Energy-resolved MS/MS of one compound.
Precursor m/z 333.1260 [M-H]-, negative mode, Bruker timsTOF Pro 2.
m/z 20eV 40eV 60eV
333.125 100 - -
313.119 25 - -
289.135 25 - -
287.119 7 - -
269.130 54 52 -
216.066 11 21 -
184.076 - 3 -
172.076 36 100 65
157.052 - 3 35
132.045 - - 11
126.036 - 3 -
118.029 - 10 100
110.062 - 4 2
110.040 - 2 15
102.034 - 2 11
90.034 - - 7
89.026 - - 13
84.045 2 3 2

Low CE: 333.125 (C17H18FN2O4-) most intense. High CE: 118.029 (C7H4NO-) most intense.
fragments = 313.119 C17H17N2O4-, 289.135 C16H18FN2O2-, 269.130 C16H17N2O2-, 216.066 C12H10NO3-, 172.076 C11H10NO-, 132.045 C8H6NO-, 118.029 C7H4NO-, 110.040 C6H5FN-
formula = C17H19FN2O4
smiles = c1c(C(=O)O)ccc(NC(=O)C2CCCN(C(=O)C3CC3)C2)c1F
